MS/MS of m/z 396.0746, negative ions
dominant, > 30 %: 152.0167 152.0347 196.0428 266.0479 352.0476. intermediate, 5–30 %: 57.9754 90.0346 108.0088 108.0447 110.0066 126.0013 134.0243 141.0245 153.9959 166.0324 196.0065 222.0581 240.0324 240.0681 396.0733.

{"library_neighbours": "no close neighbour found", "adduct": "[M-H]-", "formula": "C17H19NO8S", "fragments": "266.0479 C12H12NO4S-, 196.0428 C9H10NO2S-, 152.0167 C7H6NOS-", "rdbe": "9", "class": "Amino acids, peptides, and analogues", "smiles": "Cc1oc(=O)oc1COC(=O)C1=C(C2CCCO2)SC2C(C(C)O)C(=O)N12", "instrument": "Orbitrap ID-X, MSn scans merged into one pseudo-MS2", "collision_energy": "NCE 15/20/40/60 merged"}
